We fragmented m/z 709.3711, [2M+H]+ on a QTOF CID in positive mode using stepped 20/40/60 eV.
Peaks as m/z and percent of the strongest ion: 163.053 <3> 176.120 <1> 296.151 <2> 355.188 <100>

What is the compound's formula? C18H22N6O2
Structure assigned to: 5-[3-(4-cyclopropyl-4H-1,2,4-triazol-3-yl)piperidine-1-carbonyl]-N-methylpyridine-2-carboxamide
SMILES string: CNC(=O)c1ccc(C(=O)N2CCCC(c3nncn3C3CC3)C2)cn1
